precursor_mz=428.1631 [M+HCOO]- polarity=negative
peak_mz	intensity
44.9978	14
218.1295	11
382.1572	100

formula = C21H22FN3O3
smiles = c12ccc(F)cc1CC(C(=O)Nc1ccccc1N1CCC(C(N)=O)CC1)O2
instrument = Orbitrap ID-X
collision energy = NCE 15
